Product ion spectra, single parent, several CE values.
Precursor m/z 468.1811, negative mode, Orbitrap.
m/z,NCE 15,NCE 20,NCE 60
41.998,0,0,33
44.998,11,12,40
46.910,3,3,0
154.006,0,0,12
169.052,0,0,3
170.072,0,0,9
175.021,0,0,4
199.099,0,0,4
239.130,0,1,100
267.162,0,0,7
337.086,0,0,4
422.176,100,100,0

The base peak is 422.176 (C23H25ClN5O-) when the collision energy is low and 239.130 (C14H15N4-) when it is high.
What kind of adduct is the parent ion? [M+HCOO]-. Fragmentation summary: 422.176 C23H25ClN5O-, 239.130 C14H15N4-, 154.006 C7H5ClNO-, 41.998 CNO-. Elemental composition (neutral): C23H26ClN5O. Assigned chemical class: Organoheterocyclic compounds / Piperidines. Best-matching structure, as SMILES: O=C(c1ccccc1Cl)N1CCC2(CC1)Nc1cccnc1N=C2NC1CCCC1. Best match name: 1-(2-CHLOROBENZOYL)-N-CYCLOPENTYL-1'H-SPIRO[PIPERIDINE-4,2'-PYRIDO[2,3-B]PYRAZIN]-3'-AMINE.
